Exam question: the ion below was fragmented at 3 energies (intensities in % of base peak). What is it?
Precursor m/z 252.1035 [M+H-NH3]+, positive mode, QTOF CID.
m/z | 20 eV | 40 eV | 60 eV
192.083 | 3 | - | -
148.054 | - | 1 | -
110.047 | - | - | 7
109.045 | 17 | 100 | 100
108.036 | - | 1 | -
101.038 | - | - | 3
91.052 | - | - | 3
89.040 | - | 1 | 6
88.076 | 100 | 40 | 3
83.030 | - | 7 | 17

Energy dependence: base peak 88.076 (C4H10NO+) at low CE -> 109.045 (C7H6F+) at high CE.
FRAGMENTS: 109.045 C7H6F+, 88.076 C4H10NO+
FORMULA: C13H17FN2O3
SMILES: COCCN(CC(N)=O)C(=O)Cc1ccc(F)cc1
NAME: 2-[2-(4-fluorophenyl)-N-(2-methoxyethyl)acetamido]acetamide
